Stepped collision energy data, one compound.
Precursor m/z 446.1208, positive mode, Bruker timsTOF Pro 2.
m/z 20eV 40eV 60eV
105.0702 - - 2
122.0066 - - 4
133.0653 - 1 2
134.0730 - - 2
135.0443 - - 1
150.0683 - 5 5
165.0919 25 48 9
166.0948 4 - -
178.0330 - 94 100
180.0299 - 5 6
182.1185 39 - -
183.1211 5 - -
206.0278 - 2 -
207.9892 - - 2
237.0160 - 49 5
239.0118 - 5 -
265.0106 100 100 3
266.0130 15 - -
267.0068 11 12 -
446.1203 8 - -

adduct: [M+H]+
fragments: 237.0160 C10H9N2OS2+, 182.1185 C10H16NO2+, 165.0919 C10H13O2+
formula: C21H23N3O4S2
smiles: COc1ccc(CCNC(=O)CSc2nc3sc4c(c3c(=O)[nH]2)CCC4)cc1OC
